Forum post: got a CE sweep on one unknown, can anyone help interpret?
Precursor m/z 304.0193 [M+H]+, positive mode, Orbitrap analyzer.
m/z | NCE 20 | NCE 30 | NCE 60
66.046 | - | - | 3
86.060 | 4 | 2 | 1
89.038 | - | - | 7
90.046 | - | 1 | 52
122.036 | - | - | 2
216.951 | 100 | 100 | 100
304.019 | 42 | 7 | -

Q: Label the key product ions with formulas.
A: 216.951 C7H6I+, 90.046 C7H6+
Q: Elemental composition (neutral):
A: C11H14INO
Q: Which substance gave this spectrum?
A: 4-(4-Iodobenzyl)morpholine
Q: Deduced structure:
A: Ic1ccc(CN2CCOCC2)cc1
